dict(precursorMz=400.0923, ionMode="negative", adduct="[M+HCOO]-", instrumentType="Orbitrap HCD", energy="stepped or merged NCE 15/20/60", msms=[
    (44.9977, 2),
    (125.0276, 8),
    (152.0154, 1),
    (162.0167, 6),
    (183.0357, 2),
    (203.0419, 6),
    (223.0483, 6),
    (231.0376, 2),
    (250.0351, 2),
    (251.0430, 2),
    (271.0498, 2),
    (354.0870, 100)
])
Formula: C16H13F4N3O2
Fragments: 354.0870 C16H12F4N3O2-; 223.0483 C11H6F3N2-; 162.0167 C6H3F3NO-
Neutral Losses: CH2O2 (formic acid from the adduct) to 354.0870
Smiles: c1(NC(=O)C2(N)CC2)ccc(Oc2ccc(C(F)(F)F)cn2)c(F)c1
